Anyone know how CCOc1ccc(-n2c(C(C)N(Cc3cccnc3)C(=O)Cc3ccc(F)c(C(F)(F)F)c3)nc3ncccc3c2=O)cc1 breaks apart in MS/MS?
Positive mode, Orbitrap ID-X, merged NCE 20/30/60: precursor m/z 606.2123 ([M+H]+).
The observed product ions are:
Strong (30-100%): [135.0913,268.1081]
Medium (5-30%): [92.0492,94.0648,121.0394,239.0691,240.0769]
Weak (0-5%): [65.0384,93.0570,107.0600,118.0648,120.0680,402.1928,606.2128]
